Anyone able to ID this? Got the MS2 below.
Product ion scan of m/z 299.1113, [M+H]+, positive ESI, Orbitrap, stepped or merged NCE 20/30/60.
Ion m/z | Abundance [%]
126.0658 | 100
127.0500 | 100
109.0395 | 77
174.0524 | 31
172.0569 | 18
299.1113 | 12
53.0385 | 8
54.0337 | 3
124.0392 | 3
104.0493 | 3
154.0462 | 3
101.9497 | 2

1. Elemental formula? C13H13F3N4O
2. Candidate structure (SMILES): Cc1cc(C(=O)NC(C)c2ccc(C(F)(F)F)nc2)n[nH]1
